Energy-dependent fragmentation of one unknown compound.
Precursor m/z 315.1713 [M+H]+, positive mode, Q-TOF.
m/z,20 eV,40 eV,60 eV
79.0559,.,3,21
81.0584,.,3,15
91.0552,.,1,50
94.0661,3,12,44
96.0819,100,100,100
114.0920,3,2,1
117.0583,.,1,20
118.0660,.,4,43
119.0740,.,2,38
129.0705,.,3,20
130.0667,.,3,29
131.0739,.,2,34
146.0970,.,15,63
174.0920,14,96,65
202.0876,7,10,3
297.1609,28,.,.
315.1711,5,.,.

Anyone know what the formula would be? C18H22N2O3. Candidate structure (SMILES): O=C(Cc1cccc(N2CCCC2=O)c1)N1CC(O)C2(CC2)C1.
